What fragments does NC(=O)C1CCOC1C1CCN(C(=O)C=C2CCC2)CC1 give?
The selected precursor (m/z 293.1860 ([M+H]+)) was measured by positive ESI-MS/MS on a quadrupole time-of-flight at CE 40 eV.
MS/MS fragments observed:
67.0183 13 = C4H3O+, 81.0710 5 = C6H9+, 91.0556 5 = C7H7+, 95.0497 94 = C6H7O+, 96.0812 7 = C6H10N+, 110.0969 7 = C7H12N+, 119.0858 14 = C9H11+, 137.0970 8 = C9H13O+, 152.1084 17 = C9H14NO+, 153.0911 13 = C9H13O2+, 154.1226 8 = C9H16NO+, 164.1074 7 = C10H14NO+, 180.1019 5 = C10H14NO2+, 181.1335 6 = C10H17N2O+, 182.1182 100 = C10H16NO2+, 199.1450 85 = C10H19N2O2+
CCS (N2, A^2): 169.3
